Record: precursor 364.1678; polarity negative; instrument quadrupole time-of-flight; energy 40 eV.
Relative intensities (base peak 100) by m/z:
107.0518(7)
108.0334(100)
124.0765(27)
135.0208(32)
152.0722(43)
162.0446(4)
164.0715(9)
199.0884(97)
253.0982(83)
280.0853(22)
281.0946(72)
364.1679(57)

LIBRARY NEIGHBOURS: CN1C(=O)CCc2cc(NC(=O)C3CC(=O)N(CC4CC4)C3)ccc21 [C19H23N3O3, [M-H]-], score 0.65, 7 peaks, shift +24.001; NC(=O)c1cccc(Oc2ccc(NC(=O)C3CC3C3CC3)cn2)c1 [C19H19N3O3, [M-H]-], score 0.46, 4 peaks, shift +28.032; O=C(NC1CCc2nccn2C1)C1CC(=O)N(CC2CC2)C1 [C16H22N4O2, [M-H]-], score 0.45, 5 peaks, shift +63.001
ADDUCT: [M-H]-
FORMULA: C21H23N3O3
SMILES: Cc1ccc(Oc2ccc(NC(=O)C3CC(=O)N(CC4CC4)C3)cn2)cc1
